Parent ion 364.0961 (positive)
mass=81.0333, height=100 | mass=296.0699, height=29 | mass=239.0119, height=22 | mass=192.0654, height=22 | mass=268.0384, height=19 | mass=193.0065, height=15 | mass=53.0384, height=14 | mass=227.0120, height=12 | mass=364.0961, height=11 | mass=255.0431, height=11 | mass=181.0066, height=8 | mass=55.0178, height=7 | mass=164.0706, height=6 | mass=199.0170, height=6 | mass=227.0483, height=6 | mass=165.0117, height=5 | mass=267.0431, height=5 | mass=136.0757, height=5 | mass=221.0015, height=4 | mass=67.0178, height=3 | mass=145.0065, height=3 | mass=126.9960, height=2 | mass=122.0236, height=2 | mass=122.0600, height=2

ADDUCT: [M+H]+
NEUTRAL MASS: 363.0889
FORMULA: C16H17N3O5S
FRAGMENTS: 296.0699 C12H14N3O4S+, 268.0384 C10H10N3O4S+, 239.0119 C9H7N2O4S+, 192.0654 C10H10NO3+, 81.0333 C5H5O+
GROUPS: ester; amide; lactam; furan; thiazole
SMILES: o1cccc1CN1CC(C(=O)Nc2nc(C(=O)OCC)cs2)CC1=O
INSTRUMENT: Orbitrap ID-X, MSn scans merged into one pseudo-MS2
COLLISION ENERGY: NCE 15/20/40/60 merged
